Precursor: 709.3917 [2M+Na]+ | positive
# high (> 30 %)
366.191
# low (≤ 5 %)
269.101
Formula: C18H25N5O2
Smiles: Cc1cc(C)n2nc(C)c(C(=O)NCC3CN(C4CC4)CCO3)c2n1
Instrument: Bruker timsTOF Pro 2
Collision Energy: 60 eV
Ccs: 274.9
